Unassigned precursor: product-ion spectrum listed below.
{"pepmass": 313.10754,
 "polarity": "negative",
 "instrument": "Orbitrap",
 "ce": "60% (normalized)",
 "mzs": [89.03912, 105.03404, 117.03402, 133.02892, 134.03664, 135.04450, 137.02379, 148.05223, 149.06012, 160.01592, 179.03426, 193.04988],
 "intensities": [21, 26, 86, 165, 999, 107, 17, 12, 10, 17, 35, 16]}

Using [M-H]-, the arithmetic 313.10754 + 1.0073 gives 314.1148 Da for M.
5 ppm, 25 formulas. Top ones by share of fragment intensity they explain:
C13H19ClN4O3 +0.8 ppm, 100%
C16H20F2O2S -1.2 ppm, 100%
C12H19N4O4P +1.4 ppm, 100%
C18H18O5 -1.9 ppm, 100%
C11H15FN6O4 +3.0 ppm, 100%
Equal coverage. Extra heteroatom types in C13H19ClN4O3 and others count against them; C18H18O5 stands (-1.9 ppm, RDBE 10).
Interpreting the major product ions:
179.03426 C9H7O4-, loss of C9H10O; caffeate
135.04450 C8H7O2-, loss of C10H10O3
134.03664 C8H6O2-, loss of C10H11O3
133.02892 C8H5O2-, loss of C10H12O3
117.03402 C8H5O-, loss of C10H12O4
Pieces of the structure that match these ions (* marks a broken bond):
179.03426 *OC(=O)C=Cc1ccc(O)c(O*)c1
135.04450 *OCCc1ccc(O)cc1
134.03664 *C=Cc1ccc(O)c(O*)c1
133.02892 *C=Cc1ccc(O)c(O*)c1
Class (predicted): Phenylpropanoids and polyketides > Cinnamic acids and derivatives
Anyone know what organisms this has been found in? Angelica sinensis, Angelica gigas, Angelica ursina, Angelica acutiloba
On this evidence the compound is p-Hydroxyphenethyl trans-ferulate (C18H18O5), SMILES COc1cc(C=CC(=O)OCCc2ccc(O)cc2)ccc1O.
